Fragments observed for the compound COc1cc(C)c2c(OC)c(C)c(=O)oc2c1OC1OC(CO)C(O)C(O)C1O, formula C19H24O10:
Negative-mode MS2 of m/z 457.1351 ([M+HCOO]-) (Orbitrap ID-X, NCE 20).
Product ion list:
strong (>30%): 249.076 44.998
medium (5-30%): 141.055
weak (<5%): 207.050
